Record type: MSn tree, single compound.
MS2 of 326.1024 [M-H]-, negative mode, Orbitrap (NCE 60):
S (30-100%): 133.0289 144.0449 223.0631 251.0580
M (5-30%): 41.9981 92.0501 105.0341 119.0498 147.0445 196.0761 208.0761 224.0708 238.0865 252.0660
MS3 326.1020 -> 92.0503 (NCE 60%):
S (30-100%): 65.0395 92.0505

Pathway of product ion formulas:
C18H16NO5- -(C12H10O5)-> C6H6N-
Chemical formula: C18H17NO5. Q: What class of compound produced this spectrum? Phenylpropanoids and polyketides > Cinnamic acids and derivatives > Cinnamic acid amides. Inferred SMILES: c1(C=CC(=O)Nc2ccccc2C(=O)O)ccc(OC)c(OC)c1. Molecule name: tranilast.
